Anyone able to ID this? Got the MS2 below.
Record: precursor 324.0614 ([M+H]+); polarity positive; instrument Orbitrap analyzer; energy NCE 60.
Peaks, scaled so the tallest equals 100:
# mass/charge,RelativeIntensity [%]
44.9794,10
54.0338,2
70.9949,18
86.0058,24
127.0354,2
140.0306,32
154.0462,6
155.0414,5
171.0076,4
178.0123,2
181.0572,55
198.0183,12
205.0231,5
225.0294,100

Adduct [M+H]+ -> M = 324.0614 - 1.0073 = 323.0541 Da
Formula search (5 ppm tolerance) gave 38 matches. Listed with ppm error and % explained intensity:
C14H11F2N3O2S +0.4 ppm, 100%
C7H19FN3O4PS2 +0.8 ppm, 99%
C11H12F3N3O3S -3.2 ppm, 97%
C12H16F2NO3PS -4.7 ppm, 99%
C14H11F2N3O2S was retained as the molecular formula: +0.4 ppm, RDBE 10, best fragment agreement.
Fragment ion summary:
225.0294 C10H7F2N2S+, loss of C4H5NO2
205.0231 C10H6FN2S+, loss of C4H6FNO2
86.0058 C3H4NS+, loss of C11H8F2N2O2
Q: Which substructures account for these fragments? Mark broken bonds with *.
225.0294 *Cc1csc(Nc2c(F)cccc2F)n1
86.0058 *c1csc(*)n1
The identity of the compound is O=C1CCC(=O)N1Cc1csc(Nc2c(F)cccc2F)n1, formula C14H11F2N3O2S.
